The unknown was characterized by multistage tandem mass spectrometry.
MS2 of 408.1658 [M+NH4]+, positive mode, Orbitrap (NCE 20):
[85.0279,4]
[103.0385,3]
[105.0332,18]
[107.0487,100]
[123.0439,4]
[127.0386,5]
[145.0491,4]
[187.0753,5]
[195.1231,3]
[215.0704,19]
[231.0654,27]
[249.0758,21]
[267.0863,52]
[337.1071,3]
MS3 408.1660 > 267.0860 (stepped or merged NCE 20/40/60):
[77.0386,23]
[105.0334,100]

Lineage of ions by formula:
C20H26NO8+ -(C7H11NO2)-> C13H15O6+
Molecular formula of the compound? C20H22O8. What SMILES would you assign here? O=C(OCC1OC(Oc2ccccc2CO)C(O)C(O)C1O)c1ccccc1. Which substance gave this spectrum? Populin. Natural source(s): Populus tremuloides, Populus tremula, among others.
